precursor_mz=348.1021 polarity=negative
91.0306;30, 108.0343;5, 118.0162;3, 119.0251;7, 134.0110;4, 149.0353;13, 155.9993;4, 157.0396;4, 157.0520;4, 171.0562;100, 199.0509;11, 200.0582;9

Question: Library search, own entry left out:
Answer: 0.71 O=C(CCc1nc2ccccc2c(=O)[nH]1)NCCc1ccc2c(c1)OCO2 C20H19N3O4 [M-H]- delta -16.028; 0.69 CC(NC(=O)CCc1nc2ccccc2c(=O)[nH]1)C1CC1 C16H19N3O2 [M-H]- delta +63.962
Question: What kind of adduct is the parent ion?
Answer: [M-H]-
Question: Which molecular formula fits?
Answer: C16H19N3O4S
Question: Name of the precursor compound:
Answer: 3-methyl-N-[5-(piperidine-1-sulfonyl)pyridin-2-yl]furan-2-carboxamide
Question: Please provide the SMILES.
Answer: c1(C(=O)Nc2ccc(S(=O)(=O)N3CCCCC3)cn2)occc1C
Question: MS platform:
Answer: Bruker timsTOF Pro 2
Question: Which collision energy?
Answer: 60 eV
Question: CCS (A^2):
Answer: 187.1
